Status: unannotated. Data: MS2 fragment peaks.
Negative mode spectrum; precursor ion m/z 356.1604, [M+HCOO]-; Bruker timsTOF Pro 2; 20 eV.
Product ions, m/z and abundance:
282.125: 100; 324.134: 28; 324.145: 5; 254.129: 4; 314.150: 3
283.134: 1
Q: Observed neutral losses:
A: C3H6O2 (C3H6O2 (methyl acetate or propionic acid)) to 282.125
Q: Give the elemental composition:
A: C18H21N3O2
Q: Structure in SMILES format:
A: CC(=O)Nc1c[nH]c(C)c1C(=O)NC1CC(c2ccccc2)C1
Q: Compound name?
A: 4-acetamido-2-methyl-N-(3-phenylcyclobutyl)-1H-pyrrole-3-carboxamide
